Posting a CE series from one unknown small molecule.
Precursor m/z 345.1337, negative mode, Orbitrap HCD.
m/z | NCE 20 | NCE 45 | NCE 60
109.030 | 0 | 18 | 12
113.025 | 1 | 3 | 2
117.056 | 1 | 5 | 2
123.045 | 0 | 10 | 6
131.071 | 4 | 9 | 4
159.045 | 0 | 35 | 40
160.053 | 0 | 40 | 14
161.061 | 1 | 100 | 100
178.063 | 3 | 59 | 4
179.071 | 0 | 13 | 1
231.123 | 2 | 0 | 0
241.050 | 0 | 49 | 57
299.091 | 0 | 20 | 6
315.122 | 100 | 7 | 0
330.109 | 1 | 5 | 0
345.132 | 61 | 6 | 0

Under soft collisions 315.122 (C18H19O5-) leads; under hard collisions 161.061 (C10H9O2-) leads.
- Precursor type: [M-H]-
- Molecular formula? C19H22O6
- Class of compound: Furanoid lignans / Tetrahydrofuran lignans
- Annotated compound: Taxiresinol
- Proposed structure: COc1cc(CC2COC(c3ccc(O)c(O)c3)C2CO)ccc1O
- Taxonomic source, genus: Taxus
